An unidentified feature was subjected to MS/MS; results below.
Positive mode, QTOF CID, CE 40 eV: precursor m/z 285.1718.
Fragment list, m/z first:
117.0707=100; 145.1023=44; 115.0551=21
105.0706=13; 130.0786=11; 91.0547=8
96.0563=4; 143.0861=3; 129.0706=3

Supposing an [M+H]+ ion, M works out to 285.1718 - 1.0073 = 284.1645 Da.
The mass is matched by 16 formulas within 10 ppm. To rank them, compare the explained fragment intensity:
C16H20N4O +2.9 ppm, 100%
C9H17FN10 +8.3 ppm, 100%
C13H21FN4O2 -1.2 ppm, 87%
C13H24N4OS -9.0 ppm, 87%
Fragment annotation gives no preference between C16H20N4O and C9H17FN10; C16H20N4O is the formula (+2.9 ppm, RDBE 9).
Fragment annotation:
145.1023 C11H13+, loss of C5H8N4O
130.0786 C10H10+, loss of C6H11N4O
117.0707 C9H9+, loss of C7H12N4O
115.0551 C9H7+, loss of C7H14N4O
105.0706 C8H9+, loss of C8H12N4O
96.0563 C4H6N3+, loss of C12H15NO
91.0547 C7H7+, loss of C9H14N4O
Fragments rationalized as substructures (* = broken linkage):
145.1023 *C1(c2ccccc2C)CCC1
130.0786 *c1ccccc1C1(*)CCC1
96.0563 *C(C)c1nc[nH]n1
91.0547 *c1ccccc1C
Our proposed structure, Cc1ccccc1C1(C(=O)NC(C)c2nc[nH]n2)CCC1, matches the formula C16H20N4O.
